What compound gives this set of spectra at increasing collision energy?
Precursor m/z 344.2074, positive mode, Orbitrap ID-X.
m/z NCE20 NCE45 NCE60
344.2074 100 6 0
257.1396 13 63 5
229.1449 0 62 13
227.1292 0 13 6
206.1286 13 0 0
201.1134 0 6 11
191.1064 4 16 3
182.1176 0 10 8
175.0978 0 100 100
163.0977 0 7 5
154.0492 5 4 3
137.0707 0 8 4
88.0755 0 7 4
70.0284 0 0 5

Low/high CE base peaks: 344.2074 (C18H26N5O2+) / 175.0978 (C9H11N4+).
The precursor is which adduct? [M+H]+
Major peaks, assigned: 257.1396 C14H17N4O+; 229.1449 C13H17N4+; 227.1292 C13H15N4+; 201.1134 C11H13N4+; 175.0978 C9H11N4+
Give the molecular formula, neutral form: C18H25N5O2
Putative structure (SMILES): CCc1c[nH]c2ncnc(N3CCC(C(=O)N4CCOCC4)CC3)c12
